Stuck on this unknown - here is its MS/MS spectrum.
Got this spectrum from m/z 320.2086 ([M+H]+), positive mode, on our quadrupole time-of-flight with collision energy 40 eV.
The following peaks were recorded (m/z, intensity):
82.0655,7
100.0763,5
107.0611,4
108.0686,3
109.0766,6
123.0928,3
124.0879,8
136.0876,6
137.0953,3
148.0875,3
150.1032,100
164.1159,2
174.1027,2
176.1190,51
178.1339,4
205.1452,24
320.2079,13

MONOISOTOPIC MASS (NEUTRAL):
319.2008
Best-matching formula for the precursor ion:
C16H26N5O2+
Give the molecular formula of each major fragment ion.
205.1452 C11H17N4+, 176.1190 C10H14N3+, 150.1032 C8H12N3+, 136.0876 C7H10N3+, 124.0879 C6H10N3+, 109.0766 C6H9N2+, 100.0763 C5H10NO+, 82.0655 C5H8N+
Which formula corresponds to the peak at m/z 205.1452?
C11H17N4+
The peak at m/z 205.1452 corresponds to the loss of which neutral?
C5H9NO2
What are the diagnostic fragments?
100.0763 = methylene-morpholinium
Which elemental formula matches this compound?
C16H25N5O2
Anyone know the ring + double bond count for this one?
7
Identify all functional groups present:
amide; tertiary amine; aniline nitrogen; piperazine; morpholine; pyrimidine
Enter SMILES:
Cc1cc(N2CCN(CC(=O)N3CCOCC3)CC2)nc(C)n1
